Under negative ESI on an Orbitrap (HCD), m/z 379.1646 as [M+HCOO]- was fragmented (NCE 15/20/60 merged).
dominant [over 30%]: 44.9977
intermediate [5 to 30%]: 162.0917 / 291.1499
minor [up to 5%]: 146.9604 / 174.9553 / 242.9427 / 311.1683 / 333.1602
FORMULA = C21H22N2O2
SMILES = CC(=O)N1C=Cc2ccccc2C1CC(=O)NC(C)c1ccccc1
